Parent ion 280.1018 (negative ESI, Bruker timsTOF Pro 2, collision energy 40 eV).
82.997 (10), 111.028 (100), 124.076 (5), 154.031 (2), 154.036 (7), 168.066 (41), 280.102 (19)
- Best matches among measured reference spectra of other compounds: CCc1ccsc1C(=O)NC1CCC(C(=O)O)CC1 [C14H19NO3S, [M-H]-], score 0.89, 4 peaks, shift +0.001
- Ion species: [M-H]-
- Which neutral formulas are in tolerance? C14H17ClFN3 (-1.5 ppm), C14H19NO3S (+1.8 ppm), C8H20N5O2PS (+5.5 ppm); 19 CHNOPSFCl formulas within 10 ppm
- From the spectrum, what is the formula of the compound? C14H19NO3S
- Connectivity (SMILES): C(=O)(O)C1CCCCC1NC(=O)c1sccc1CC
